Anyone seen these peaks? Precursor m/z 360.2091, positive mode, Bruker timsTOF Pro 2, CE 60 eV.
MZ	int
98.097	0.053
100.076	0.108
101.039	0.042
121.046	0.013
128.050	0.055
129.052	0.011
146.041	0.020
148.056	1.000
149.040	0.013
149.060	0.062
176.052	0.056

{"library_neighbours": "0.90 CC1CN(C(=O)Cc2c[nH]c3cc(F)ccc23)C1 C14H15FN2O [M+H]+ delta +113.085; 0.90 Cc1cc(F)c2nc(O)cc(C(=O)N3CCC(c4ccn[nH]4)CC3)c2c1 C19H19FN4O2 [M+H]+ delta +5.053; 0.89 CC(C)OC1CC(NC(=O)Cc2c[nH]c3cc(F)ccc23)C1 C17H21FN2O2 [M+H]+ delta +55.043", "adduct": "[M+H]+", "candidate_formulas": "C13H26FN9S (+0.6 ppm), C11H28F2N7O2P (+2.2 ppm), C20H26FN3O2 (+2.6 ppm), C13H23F2N9O (+6.9 ppm); 41 CHNOPSFCl formulas within 10 ppm", "formula": "C20H26FN3O2", "diagnostic_ions": "100.076 = methylene-morpholinium", "rdbe": "9", "smiles": "O=C(Cc1c[nH]c2cc(F)ccc12)N1CCCC(CN2CCOCC2)C1", "name": "2-(6-fluoro-1H-indol-3-yl)-1-{3-[(morpholin-4-yl)methyl]piperidin-1-yl}ethan-1-one"}
